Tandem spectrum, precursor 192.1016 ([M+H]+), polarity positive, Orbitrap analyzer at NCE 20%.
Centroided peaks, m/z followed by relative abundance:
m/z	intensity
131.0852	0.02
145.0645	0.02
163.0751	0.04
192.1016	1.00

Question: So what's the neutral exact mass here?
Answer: 191.0946
Question: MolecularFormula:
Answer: C11H13NO2
Question: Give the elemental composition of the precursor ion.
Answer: C11H14NO2+
Question: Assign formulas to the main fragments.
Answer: 163.0751 C10H11O2+
Question: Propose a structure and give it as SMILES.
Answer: O=C(O)c1ccc2c(c1)CCNCC2
